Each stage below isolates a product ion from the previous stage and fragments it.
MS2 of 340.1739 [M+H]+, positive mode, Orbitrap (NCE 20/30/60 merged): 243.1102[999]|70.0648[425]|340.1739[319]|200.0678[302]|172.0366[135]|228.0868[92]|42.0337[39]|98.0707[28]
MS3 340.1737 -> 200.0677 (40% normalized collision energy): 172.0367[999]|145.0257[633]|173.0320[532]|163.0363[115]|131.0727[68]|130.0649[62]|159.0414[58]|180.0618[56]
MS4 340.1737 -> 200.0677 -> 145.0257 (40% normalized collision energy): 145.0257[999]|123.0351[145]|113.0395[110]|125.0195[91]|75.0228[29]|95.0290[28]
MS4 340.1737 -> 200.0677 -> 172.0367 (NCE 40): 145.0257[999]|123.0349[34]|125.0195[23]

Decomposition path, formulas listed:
C16H21F3N5+ -(C6H12N4)-> C10H9F3N+ -(C3H5N)-> C7H4F3+
C16H21F3N5+ -(C6H12N4)-> C10H9F3N+ -(C2H4)-> C8H5F3N+
What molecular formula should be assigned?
C16H20F3N5
SMILES:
Cc1nnc(CN2CCN(c3cccc(C(F)(F)F)c3)CC2)n1C
